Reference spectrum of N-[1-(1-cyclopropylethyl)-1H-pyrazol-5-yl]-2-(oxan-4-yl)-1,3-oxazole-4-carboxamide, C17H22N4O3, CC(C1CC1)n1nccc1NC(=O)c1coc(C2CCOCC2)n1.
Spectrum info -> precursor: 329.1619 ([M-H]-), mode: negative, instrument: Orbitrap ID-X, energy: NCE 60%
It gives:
[82.0409, 22] "C3H4N3-"|[108.0201, 23] "C4H2N3O-"|[119.0358, 29]|[149.0463, 35] "C6H5N4O-"|[152.0710, 100] "C8H10NO2-"
